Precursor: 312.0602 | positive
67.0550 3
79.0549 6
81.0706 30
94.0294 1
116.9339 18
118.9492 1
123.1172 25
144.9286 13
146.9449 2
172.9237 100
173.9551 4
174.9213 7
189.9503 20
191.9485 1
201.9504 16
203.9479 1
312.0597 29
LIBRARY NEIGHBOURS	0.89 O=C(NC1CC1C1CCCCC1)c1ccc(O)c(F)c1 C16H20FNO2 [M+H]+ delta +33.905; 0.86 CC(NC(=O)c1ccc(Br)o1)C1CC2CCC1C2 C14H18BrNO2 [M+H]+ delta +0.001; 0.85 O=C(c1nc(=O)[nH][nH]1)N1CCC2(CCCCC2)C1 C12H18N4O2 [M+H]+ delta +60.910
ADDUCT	[M+H-H2O]+
FORMULA	C14H20BrNO3
FRAGMENTS	172.9237 C5H2BrO2+; 123.1172 C9H15+; 81.0706 C6H9+
SMILES	c1oc(Br)cc1C(=O)NCC(C)(O)C1CCCCC1
NAME	5-bromo-N-(2-cyclohexyl-2-hydroxypropyl)furan-3-carboxamide
INSTRUMENT	Bruker timsTOF Pro 2
COLLISION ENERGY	20/40/60 eV combined
CCS	166.4
